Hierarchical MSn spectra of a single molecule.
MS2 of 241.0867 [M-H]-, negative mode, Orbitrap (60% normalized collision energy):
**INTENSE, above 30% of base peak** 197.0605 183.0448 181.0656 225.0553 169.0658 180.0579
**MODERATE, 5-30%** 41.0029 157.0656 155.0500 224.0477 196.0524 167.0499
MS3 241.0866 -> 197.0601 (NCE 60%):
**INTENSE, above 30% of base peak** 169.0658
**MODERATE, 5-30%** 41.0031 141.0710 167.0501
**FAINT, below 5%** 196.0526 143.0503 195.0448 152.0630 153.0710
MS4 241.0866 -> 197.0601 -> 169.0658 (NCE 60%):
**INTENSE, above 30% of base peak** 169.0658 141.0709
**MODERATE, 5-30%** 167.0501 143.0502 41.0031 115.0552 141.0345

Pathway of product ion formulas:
C15H13O3- -(C2H4O)-> C13H9O2- -(CO)-> C12H9O-
Formula	C15H14O3
Class	Stilbenes
Np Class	Shikimates and Phenylpropanoids > Stilbenoids > Monomeric stilbenes
Name	Thunalbene
Smiles	Oc1cccc(C=Cc2cc(O)cc(OC)c2)c1
Reported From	Pholidota chinensis
